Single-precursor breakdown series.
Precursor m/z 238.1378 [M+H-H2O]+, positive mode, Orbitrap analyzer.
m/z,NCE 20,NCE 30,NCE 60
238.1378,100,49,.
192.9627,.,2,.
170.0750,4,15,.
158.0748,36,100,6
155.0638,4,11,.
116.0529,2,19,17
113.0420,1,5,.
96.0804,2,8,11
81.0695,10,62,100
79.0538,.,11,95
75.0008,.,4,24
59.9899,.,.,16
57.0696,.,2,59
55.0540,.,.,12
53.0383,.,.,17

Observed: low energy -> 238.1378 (C12H20N3S+) base peak; high energy -> 81.0695 (C6H9+) base peak.
Q: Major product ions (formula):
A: 170.0750 C7H12N3S+, 158.0748 C6H12N3S+, 155.0638 C7H11N2S+, 96.0804 C6H10N+, 81.0695 C6H9+, 79.0538 C6H7+, 57.0696 C4H9+, 55.0540 C4H7+
Q: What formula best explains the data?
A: C12H21N3OS
Q: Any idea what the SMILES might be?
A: c1(NCC2(O)CCCC2)nc(C(C)(C)C)ns1
